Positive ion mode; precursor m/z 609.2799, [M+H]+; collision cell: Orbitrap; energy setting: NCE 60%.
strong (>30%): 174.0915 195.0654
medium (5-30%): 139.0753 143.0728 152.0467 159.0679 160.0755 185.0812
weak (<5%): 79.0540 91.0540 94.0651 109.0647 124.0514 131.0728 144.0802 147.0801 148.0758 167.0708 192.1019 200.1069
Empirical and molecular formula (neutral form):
C33H40N2O9
Assign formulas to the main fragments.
195.0654 C10H11O4+, 185.0812 C9H13O4+, 174.0915 C11H12NO+, 160.0755 C10H10NO+, 159.0679 C10H9NO+, 152.0467 C8H8O3+, 143.0728 C10H9N+, 139.0753 C8H11O2+
Q: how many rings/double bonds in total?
15
Ontology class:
Alkaloids and derivatives > Yohimbine alkaloids
Structure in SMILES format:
COC(=O)C1C2CC3c4[nH]c5cc(OC)ccc5c4CCN3CC2CC(OC(=O)c2cc(OC)c(OC)c(OC)c2)C1OC
Annotated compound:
reserpine
Reported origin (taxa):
Rauvolfia serpentina, Rauvolfia verticillata, Alstonia constricta, among others
